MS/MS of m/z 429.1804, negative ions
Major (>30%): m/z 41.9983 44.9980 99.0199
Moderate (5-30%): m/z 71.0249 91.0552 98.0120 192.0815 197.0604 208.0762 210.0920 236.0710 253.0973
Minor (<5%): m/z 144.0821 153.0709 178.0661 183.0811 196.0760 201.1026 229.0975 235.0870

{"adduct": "[M+HCOO]-", "formula": "C25H24N2O2", "groups": "amide; benzene ring", "smiles": "O=C(CNC(=O)c1ccc(-c2ccccc2)cc1)NC1CCCc2ccccc21", "instrument": "Orbitrap ID-X", "collision_energy": "NCE 60"}
